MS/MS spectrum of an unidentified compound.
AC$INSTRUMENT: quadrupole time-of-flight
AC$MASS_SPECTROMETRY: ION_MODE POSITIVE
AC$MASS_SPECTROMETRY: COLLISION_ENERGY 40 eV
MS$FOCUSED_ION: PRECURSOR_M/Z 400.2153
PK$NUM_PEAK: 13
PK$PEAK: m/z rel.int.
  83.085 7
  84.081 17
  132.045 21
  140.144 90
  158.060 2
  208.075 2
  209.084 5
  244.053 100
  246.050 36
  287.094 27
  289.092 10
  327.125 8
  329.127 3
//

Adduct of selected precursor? [M+H]+. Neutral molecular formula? C23H30ClN3O. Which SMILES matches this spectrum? C1C(NCc2cccc(NC(=O)c3ccccc3Cl)c2)CC(C)(C)NC1(C)C.
